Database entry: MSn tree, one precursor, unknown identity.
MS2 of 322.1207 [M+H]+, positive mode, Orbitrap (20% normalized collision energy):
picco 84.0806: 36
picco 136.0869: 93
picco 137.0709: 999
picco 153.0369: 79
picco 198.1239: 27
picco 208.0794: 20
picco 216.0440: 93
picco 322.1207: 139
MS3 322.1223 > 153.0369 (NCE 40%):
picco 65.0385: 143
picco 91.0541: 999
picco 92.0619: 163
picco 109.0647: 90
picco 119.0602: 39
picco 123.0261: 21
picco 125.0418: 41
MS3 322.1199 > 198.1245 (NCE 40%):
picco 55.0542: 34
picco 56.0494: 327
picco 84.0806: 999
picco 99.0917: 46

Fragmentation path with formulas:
C15H20N3O3S+ -(C7H11N3O2)-> C8H9OS+
{"formula": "C15H19N3O3S", "smiles": "Cc1ccc(S(=O)(=O)NCCCn2ncccc2=O)c(C)c1"}
